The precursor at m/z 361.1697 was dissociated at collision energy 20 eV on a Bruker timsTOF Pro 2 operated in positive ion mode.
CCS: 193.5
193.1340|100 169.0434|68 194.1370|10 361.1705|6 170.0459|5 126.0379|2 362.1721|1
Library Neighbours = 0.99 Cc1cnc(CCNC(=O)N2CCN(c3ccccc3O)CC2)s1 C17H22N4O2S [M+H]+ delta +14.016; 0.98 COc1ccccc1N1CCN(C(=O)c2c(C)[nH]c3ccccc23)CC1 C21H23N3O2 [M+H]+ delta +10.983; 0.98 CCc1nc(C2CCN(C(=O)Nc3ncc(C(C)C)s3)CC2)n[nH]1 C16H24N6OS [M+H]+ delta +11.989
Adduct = [M+H]+
Candidate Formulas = C18H24N4O2S (+1.2 ppm), C17H29ClN2O2S (-3.9 ppm), C12H24ClF3N6O (-7.8 ppm), C14H28Cl2F2N4 (-9.7 ppm); 74 CHNOPSFCl formulas within 10 ppm
Formula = C18H24N4O2S
Fragments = 193.1340 C11H17N2O+; 169.0434 C7H9N2OS+
Smiles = COc1ccccc1N1CCN(C(=O)NCCc2ncc(C)s2)CC1
